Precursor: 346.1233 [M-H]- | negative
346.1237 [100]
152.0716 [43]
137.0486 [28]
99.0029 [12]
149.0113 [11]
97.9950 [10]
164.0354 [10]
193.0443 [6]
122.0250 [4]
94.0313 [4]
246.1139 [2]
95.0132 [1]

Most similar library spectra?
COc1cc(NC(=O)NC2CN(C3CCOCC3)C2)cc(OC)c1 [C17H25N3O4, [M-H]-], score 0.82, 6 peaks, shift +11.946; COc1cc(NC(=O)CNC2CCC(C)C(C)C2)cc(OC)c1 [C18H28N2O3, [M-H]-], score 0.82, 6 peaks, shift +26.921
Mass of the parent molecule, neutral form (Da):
347.1304
Which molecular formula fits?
C17H21N3O3S
For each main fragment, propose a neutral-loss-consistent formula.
193.0443 C9H9N2OS-; 164.0354 C8H6NO3-; 152.0716 C8H10NO2-; 137.0486 C7H7NO2-; 99.0029 C3H3N2S-; 97.9950 C3H2N2S-
Detected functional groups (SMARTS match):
amide; methoxy; benzene ring; piperidine; thiazole
Enter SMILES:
s1ccnc1N1CCC(C(=O)Nc2cc(OC)cc(OC)c2)CC1
Name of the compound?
N-(3,5-dimethoxyphenyl)-1-(1,3-thiazol-2-yl)piperidine-4-carboxamide
Instrument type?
Bruker timsTOF Pro 2
Energy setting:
stepped 20/40/60 eV
CCS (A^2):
191.2
